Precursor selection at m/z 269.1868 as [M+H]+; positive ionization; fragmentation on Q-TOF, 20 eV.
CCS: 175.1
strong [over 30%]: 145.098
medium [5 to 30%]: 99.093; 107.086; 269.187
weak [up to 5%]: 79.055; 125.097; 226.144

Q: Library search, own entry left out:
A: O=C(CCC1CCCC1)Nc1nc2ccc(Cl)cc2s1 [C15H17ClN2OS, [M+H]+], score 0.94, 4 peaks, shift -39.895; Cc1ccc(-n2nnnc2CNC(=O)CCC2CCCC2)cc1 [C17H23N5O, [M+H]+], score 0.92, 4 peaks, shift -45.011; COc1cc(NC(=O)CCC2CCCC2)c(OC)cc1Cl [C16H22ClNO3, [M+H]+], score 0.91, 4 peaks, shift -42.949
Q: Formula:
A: C14H24N2O3
Q: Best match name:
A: 2-[4-(3-cyclopentylpropanoyl)piperazin-1-yl]acetic acid
Q: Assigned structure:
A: O=C(O)CN1CCN(C(=O)CCC2CCCC2)CC1
